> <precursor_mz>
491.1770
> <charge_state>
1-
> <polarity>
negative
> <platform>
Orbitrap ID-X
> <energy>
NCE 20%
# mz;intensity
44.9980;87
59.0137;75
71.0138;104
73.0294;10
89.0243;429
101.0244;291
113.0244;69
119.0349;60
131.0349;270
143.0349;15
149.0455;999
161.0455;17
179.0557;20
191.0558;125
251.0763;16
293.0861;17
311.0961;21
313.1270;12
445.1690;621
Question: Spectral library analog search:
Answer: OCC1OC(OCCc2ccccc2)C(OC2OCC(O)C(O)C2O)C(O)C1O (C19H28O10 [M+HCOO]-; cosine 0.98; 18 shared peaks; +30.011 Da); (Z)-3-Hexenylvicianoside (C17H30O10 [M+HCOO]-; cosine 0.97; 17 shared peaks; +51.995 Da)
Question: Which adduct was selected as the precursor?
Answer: [M+HCOO]-
Question: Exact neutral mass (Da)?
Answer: 446.1788
Question: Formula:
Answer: C20H30O11
Question: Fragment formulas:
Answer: 191.0558 C7H11O6-; 149.0455 C5H9O5-; 131.0349 C5H7O4-; 101.0244 C4H5O3-; 89.0243 C3H5O3-; 71.0138 C3H3O2-; 59.0137 C2H3O2-; 44.9980 CHO2-
Question: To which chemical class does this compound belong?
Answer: Organic oxygen compounds > Organooxygen compounds > Carbohydrates and carbohydrate conjugates
Question: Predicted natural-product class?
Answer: Shikimates and Phenylpropanoids; Phenylethanoids (C6-C2); Phenylethanoids
Question: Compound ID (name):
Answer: 2-(4-methoxyphenyl)ethyl 6-O-a-L-arabinopyranosyl-b-D-glucopyranoside
Question: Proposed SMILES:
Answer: c1(CCOC2OC(COC3OCC(O)C(O)C3O)C(O)C(O)C2O)ccc(OC)cc1
